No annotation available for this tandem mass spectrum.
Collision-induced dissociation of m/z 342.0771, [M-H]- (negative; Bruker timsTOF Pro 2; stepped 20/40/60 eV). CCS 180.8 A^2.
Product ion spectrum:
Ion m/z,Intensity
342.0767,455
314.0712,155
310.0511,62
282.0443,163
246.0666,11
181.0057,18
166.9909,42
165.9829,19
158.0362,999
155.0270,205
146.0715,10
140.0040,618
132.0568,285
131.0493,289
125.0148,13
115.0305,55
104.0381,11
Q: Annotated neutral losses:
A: CH4O (methanol) to 310.0511
Q: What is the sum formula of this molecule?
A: C16H14ClN5O2
Q: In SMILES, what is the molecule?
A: COc1ccc(Cl)cc1CC(=O)Nc1cccc(-n2cnnn2)c1
Q: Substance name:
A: 2-(5-chloro-2-methoxyphenyl)-N-[3-(1H-1,2,3,4-tetrazol-1-yl)phenyl]acetamide
